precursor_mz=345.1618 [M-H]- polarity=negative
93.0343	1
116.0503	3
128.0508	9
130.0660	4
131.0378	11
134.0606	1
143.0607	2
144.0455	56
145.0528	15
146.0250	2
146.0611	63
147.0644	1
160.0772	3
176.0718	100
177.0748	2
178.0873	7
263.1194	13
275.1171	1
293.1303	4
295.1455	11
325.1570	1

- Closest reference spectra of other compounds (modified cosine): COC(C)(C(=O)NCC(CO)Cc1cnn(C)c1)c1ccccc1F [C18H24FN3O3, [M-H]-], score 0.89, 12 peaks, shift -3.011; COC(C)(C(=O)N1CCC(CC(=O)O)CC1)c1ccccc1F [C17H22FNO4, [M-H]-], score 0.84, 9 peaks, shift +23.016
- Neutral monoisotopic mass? 346.1693
- Which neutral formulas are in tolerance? C17H25F3N2S (+0.1 ppm), C19H23FN2O3 (-0.6 ppm), C15H22N8S (+0.8 ppm), C14H24ClFN6O (+1.9 ppm); 55 CHNOPSFCl formulas within 10 ppm
- Best-fit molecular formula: C19H23FN2O3
- Structure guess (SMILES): COC(C)(C(=O)NCC(CO)Cc1cccnc1)c1ccccc1F
- Which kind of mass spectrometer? Bruker timsTOF Pro 2
- Energy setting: 20/40/60 eV combined
- CCS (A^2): 192.9
